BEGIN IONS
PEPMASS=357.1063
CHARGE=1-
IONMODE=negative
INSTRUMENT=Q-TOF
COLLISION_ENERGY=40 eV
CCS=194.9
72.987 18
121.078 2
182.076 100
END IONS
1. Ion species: [M-H]-
2. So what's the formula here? C14H22N4O3S2
3. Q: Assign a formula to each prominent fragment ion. 182.076 C8H12N3S-
4. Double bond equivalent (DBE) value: 6
5. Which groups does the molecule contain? sulfone; urea
6. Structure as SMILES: C1(NC(=O)Nc2nnc(C3CCCCC3)s2)CCS(=O)(=O)CC1
